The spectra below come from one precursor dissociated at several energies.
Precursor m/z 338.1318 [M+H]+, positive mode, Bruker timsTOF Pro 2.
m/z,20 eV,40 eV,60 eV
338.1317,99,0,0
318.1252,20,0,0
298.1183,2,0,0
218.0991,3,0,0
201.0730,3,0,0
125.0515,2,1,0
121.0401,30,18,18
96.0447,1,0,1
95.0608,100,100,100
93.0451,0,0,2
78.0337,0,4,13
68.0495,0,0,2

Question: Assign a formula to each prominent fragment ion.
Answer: 318.1252 C16H17FN3O3+, 121.0401 C6H5N2O+, 95.0608 C5H7N2+, 78.0337 C5H4N+
Question: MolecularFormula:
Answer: C16H17F2N3O3
Question: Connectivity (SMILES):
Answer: COc1ccc(CCNC(=O)Nc2ccncc2)cc1OC(F)F
